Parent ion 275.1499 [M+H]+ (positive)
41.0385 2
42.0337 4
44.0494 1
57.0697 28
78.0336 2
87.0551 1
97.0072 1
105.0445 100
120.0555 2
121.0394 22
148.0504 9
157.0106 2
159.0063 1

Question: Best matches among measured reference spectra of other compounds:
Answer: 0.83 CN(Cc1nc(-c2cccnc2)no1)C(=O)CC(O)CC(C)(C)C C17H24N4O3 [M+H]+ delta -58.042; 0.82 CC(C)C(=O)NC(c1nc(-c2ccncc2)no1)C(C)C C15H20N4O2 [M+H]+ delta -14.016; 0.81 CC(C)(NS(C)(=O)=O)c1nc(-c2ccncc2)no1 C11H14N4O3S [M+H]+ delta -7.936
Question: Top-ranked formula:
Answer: C14H18N4O2
Question: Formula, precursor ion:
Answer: C14H19N4O2+
Question: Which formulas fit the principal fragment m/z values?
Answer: 148.0504 C7H6N3O+; 57.0697 C4H9+; 42.0337 C2H4N+
Question: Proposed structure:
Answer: CC(NC(=O)C(C)(C)C)c1nc(-c2ccncc2)no1
Question: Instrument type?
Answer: Orbitrap ID-X
Question: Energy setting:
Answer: NCE 60%
